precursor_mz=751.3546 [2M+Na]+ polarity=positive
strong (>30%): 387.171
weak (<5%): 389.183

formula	C19H28N2O3S
fragments	387.171 C19H28N2NaO3S+
instrument	Bruker timsTOF Pro 2
collision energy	60 eV
ccs	278.3
